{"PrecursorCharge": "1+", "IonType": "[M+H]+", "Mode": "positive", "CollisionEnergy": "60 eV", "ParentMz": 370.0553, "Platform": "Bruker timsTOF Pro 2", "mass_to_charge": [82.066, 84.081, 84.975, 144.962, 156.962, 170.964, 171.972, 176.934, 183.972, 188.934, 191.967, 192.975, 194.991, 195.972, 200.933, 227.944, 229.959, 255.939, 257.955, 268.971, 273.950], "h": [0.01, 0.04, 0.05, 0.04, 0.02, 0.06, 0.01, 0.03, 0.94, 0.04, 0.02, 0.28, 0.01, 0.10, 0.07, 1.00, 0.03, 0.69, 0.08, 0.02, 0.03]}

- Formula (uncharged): C16H17Cl2N3OS
- Major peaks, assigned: 257.955 C10H6Cl2NOS+, 255.939 C10H4Cl2NOS+, 227.944 C9H4Cl2NS+, 192.975 C9H4ClNS+, 84.081 C5H10N+
- Inferred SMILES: CNCC1CCN(C(=O)c2csc(-c3ccc(Cl)cc3Cl)n2)C1
